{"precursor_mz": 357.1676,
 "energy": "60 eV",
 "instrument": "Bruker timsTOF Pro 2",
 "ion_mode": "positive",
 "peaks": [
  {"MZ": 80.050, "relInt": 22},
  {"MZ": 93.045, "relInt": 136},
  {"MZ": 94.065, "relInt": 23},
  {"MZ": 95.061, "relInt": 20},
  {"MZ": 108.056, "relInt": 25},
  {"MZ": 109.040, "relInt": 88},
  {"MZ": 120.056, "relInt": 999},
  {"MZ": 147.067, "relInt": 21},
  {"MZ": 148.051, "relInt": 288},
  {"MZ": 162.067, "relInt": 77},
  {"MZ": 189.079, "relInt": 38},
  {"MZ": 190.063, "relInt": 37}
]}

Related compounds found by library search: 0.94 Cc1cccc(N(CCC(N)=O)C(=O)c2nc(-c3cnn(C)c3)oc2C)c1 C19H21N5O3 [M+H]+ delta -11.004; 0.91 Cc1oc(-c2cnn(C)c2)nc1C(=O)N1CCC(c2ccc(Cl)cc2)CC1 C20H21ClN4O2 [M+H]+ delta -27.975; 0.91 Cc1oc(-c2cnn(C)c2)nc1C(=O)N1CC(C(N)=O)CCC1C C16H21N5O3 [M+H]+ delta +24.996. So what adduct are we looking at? [M+H]+. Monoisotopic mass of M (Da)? 356.1597. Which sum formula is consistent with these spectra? C17H20N6O3. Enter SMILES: Cc1oc(-c2cnn(C)c2)nc1C(=O)N1CCOC(c2cnn(C)c2)C1.
